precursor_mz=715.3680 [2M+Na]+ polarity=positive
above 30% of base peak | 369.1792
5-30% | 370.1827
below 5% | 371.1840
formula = C19H26N2O4
fragments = 369.1792 C19H26N2NaO4+
instrument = Bruker timsTOF Pro 2
collision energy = 60 eV
ccs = 267.6
